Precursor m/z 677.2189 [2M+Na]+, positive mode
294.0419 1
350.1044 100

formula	C15H21NO5S
fragments	350.1044 C15H21NNaO5S+
smiles	C1(C)Cc2cc(S(=O)(=O)N(CC(=O)O)C(C)CC)ccc2O1
instrument	Bruker timsTOF Pro 2
collision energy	40 eV
ccs	262.5
